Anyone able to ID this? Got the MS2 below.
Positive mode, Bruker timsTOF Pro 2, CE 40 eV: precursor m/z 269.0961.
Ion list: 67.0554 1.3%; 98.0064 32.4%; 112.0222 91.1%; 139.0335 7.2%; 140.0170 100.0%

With [M+H]+ as the ion type, we get M = 269.0961 - 1.0073 = 268.0888.
The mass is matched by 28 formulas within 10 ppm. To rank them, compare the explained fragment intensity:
C12H16N2O3S +2.5 ppm, 100%
C7H11F3N6O2 -2.7 ppm, 100%
C9H14F2N2O5 +6.5 ppm, 100%
C10H13FN6S -6.8 ppm, 100%
In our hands C12H16N2O3S and C7H11F3N6O2 covered the product ions equally; we went with C12H16N2O3S (+2.5 ppm, RDBE 6).
Taking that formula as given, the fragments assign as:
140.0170 C6H6NOS+, loss of C6H11NO2
139.0335 C6H7N2S+, loss of C6H10O3
112.0222 C5H6NS+, loss of C7H11NO3
98.0064 C4H4NS+, loss of C8H13NO3
This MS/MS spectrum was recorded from O=C(CCc1nccs1)NC1CCC(C(=O)O)C1, which has the formula C12H16N2O3S.
